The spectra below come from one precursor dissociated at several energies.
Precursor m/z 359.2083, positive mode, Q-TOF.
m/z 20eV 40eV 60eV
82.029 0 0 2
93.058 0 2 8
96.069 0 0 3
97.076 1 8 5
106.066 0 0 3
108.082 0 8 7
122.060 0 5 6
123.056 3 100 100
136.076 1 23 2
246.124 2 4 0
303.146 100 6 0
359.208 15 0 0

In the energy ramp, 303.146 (C15H19N4O3+) starts as the base peak and 123.056 (C6H7N2O+) ends as it.
Adduct	[M+H]+
Formula	C19H26N4O3
Smiles	Cc1cc(OCC(N)=O)ccc1NC(=O)c1c(C)nn(C(C)(C)C)c1C
